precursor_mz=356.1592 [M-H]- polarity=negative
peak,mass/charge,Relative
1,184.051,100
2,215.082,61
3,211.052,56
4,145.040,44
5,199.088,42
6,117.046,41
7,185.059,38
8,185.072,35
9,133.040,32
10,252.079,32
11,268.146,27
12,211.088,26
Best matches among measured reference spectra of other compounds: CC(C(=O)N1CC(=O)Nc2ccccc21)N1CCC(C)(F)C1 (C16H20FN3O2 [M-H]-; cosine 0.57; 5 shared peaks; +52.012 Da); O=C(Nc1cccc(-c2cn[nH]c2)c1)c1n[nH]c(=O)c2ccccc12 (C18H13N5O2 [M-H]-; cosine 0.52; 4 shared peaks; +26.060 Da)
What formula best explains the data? C17H22F3N3O2
Formula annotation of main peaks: 215.082 C12H11N2O2-; 211.052 C12H7N2O2-; 145.040 C8H5N2O-
Best-matching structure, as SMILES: CC1CN(CC(=O)N(CC(F)(F)F)C(C)C)c2ccccc2NC1=O
Instrument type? Bruker timsTOF Pro 2
CE: 40 eV
Collision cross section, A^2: 173.8
